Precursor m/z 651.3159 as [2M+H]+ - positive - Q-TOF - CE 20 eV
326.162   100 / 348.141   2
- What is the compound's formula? C17H19N5O2
